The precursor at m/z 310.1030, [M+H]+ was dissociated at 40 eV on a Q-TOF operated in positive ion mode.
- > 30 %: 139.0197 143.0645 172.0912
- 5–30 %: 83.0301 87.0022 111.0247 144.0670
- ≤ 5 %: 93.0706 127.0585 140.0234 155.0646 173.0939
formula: C14H16FN3O2S
smiles: CC(C)(C)c1nnc(CNC(=O)c2cc(F)ccc2O)s1
